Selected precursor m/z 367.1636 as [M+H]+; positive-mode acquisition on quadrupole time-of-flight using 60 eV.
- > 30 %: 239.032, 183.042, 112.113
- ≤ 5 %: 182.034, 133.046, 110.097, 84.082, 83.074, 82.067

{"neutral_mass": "366.1555", "precursor_ion": "C19H22F3N2O2+", "fragments": "239.032 C12H6F3O2+, 183.042 C10H6F3+, 112.113 C7H14N+, 83.074 C5H9N+, 82.067 C5H8N+", "diagnostic_ions": "84.082 = tetrahydropyridinium (piperidine type)", "formula": "C19H21F3N2O2", "rdbe": "9", "groups": "amide; tertiary amine; benzene ring; piperidine; furan; trifluoromethyl", "smiles": "CN1CCC(CNC(=O)c2ccc(-c3cccc(C(F)(F)F)c3)o2)CC1", "name": "N-[(1-methylpiperidin-4-yl)methyl]-5-[3-(trifluoromethyl)phenyl]furan-2-carboxamide"}
